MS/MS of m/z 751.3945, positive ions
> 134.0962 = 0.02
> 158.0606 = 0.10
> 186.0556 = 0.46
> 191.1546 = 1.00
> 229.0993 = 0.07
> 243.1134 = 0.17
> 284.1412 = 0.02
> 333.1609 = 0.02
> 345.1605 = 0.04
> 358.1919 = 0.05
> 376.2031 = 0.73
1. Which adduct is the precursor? [2M+H]+
2. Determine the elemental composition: C23H25N3O2
3. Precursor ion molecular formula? C46H51N6O4+
4. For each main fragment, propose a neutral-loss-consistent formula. 376.2031 C23H26N3O2+; 191.1546 C12H19N2+; 186.0556 C11H8NO2+
5. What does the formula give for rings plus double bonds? 13
6. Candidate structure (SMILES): CN1CCN(C(=O)Cc2cc3ccccc3c(=O)[nH]2)CC1Cc1ccccc1
7. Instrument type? Bruker timsTOF Pro 2
8. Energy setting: 60 eV
9. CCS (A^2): 261.6
